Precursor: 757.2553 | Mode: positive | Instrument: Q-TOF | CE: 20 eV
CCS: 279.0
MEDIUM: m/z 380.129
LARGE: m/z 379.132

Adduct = [2M+H]+
Neutral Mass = 378.1249
Formula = C18H22N2O5S
Fragments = 379.132 C18H23N2O5S+
